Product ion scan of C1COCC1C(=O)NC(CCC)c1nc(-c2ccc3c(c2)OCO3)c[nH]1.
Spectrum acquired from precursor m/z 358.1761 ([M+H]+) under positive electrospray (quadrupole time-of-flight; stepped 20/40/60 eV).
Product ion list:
# mz,Abundance,assignment
104.0496,7,C7H6N+
132.0448,14,
147.0447,7,
185.1079,5,C12H13N2+
189.0666,9,C10H9N2O2+
201.0666,32,C11H9N2O2+
202.0735,18,C11H10N2O2+
213.1028,3,C13H13N2O+
214.0740,3,C12H10N2O2+
228.0895,4,C13H12N2O2+
243.1136,100,C14H15N2O2+
358.1770,50,C19H24N3O4+
